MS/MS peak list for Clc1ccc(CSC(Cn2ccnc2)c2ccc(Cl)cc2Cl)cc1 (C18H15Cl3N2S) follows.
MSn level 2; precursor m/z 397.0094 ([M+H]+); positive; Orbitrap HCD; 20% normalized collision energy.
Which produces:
125.0151 100 C7H6Cl+
158.9764 4 C7H5Cl2+
183.0032 74 C9H8ClS+
294.9858 5
328.9731 6 C15H12Cl3S+
